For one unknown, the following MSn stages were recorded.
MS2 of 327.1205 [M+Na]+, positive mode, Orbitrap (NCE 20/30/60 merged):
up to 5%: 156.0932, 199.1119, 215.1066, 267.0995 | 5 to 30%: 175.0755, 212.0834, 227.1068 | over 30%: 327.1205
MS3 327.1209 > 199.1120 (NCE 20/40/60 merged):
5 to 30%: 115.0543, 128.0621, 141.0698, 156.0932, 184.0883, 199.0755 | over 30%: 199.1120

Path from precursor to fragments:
C17H20NaO5+ -(C3H5NaO4)-> C14H15O+
Formula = C17H20O5
Name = 1,10-Epoxydecompositin
Smiles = CC(=O)OC1c2c(C)coc2C(=O)C23OC2CCC(C)C13C
Main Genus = Euryops
